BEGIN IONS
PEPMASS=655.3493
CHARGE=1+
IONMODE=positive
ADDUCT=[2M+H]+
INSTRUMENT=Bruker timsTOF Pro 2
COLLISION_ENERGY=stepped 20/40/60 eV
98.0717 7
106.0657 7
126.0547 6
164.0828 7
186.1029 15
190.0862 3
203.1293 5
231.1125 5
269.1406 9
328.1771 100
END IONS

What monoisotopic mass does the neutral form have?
327.1695
What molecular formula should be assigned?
C17H21N5O2
Structural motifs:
amide, benzene ring
Annotation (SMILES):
CC(=O)N1CC(C(=O)NC(c2ccccc2)c2nnc(C)n2C)C1
Give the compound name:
1-acetyl-N-[(4,5-dimethyl-4H-1,2,4-triazol-3-yl)(phenyl)methyl]azetidine-3-carboxamide
